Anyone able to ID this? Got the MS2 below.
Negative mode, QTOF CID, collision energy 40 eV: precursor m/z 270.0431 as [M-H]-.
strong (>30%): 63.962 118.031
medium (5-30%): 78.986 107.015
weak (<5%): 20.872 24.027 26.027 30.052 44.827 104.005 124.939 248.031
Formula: C11H13NO5S
Smiles: CC(C(=O)Nc1cccc(C(=O)O)c1)S(C)(=O)=O
